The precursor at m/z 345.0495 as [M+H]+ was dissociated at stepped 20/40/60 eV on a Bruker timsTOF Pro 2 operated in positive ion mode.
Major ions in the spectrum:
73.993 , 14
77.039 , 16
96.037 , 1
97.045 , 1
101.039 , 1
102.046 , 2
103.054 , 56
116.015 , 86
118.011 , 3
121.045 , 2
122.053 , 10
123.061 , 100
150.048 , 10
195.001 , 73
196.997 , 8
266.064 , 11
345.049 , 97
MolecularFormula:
C12H13FN4O3S2
2D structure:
CC(C(=O)Nc1nnc(NS(C)(=O)=O)s1)c1ccccc1F
